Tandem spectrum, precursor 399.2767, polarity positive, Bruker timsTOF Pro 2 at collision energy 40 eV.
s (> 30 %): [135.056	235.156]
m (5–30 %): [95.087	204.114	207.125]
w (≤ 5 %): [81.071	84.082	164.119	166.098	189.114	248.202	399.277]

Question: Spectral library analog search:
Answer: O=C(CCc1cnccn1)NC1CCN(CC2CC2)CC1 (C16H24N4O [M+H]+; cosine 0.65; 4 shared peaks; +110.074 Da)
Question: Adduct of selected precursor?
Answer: [M+H]+
Question: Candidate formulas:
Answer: C23H34N4O2 (+3.1 ppm), C19H40ClFN2O3 (-4.3 ppm), C12H34N10O5 (-4.9 ppm); 39 CHNOPSFCl formulas within 10 ppm
Question: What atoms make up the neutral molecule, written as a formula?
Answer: C23H34N4O2
Question: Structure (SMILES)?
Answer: CN(C(=O)C1CCC(C2CCC2)CC1)C1CCN(C(=O)c2cc3n(n2)CCC3)C1
